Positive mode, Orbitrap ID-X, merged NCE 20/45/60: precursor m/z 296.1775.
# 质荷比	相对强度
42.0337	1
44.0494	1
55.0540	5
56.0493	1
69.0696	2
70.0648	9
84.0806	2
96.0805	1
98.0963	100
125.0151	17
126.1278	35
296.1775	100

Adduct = [M+H]+
Formula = C17H26ClNO
Name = Pitolisant
Smiles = Clc1ccc(CCCOCCCN2CCCCC2)cc1
